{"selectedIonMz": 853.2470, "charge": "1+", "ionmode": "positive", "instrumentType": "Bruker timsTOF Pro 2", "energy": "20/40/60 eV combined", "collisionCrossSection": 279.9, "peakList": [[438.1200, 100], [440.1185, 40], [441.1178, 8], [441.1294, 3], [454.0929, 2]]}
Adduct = [2M+Na]+
Formula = C21H22ClN3O4
